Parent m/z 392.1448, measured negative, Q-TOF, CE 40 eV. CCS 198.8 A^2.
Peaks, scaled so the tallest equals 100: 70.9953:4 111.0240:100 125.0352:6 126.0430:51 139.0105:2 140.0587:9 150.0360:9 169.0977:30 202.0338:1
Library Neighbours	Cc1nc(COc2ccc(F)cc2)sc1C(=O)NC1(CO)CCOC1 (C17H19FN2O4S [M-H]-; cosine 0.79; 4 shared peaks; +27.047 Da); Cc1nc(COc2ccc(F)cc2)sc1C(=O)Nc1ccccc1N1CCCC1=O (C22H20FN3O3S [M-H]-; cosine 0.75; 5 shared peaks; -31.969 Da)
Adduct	[M-H]-
Neutral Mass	393.1522
Formula	C19H24FN3O3S
Fragments	169.0977 C8H13N2O2-, 140.0587 C6H8N2O2-, 126.0430 C5H6N2O2-, 125.0352 C5H5N2O2-
Rdbe	9
Smiles	CCC(NC(=O)c1sc(COc2ccc(F)cc2)nc1C)(C(N)=O)C(C)C
Name	2-ethyl-2-({2-[(4-fluorophenoxy)methyl]-4-methyl-1,3-thiazol-5-yl}formamido)-3-methylbutanamide
